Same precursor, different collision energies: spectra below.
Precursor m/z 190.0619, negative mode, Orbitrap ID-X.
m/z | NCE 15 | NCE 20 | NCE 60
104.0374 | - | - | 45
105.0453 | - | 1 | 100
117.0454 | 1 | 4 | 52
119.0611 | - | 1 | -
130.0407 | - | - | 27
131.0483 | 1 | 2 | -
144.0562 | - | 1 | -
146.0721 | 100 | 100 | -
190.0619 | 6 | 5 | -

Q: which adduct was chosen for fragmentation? [M-H]-. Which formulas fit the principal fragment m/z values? 146.0721 C8H8N3-, 130.0407 C7H4N3-, 117.0454 C7H5N2-. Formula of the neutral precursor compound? C9H9N3O2. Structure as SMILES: c12ncc(C)cc1cn(CC(=O)O)n2.
